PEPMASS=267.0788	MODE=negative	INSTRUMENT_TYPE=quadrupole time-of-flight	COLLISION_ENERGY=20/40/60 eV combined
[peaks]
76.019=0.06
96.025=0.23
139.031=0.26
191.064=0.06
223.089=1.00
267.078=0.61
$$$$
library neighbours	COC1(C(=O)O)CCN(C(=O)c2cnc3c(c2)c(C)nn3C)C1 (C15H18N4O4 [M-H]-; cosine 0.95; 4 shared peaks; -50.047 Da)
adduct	[M-H]-
neutral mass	268.0859
formula	C12H13FN2O4
precursor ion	C12H12FN2O4-
smiles	COC1(C(=O)O)CCN(C(=O)c2ccc(F)cn2)C1
